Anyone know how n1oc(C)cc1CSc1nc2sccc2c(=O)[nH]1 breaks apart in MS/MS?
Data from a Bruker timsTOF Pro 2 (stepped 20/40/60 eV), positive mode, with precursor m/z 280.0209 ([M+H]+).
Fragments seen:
79.029 [0.022], 82.995 [0.044], 95.991 [0.021], 96.045 [0.127], 110.007 [0.170],
110.990 [0.041], 124.993 [0.026], 126.002 [0.115], 138.002 [1.000], 139.997 [0.070],
150.997 [0.159], 167.957 [0.070], 182.967 [0.026], 196.984 [0.240], 204.022 [0.034],
205.029 [0.028], 218.038 [0.115], 238.010 [0.084], 247.042 [0.038], 280.021 [0.562]
CCS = 154.6
